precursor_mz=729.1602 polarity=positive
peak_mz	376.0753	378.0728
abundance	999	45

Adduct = [2M+Na]+
Neutral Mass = 353.0852
Formula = C17H20ClNO3S
Instrument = Bruker timsTOF Pro 2
Collision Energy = stepped 20/40/60 eV
Ccs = 256.2
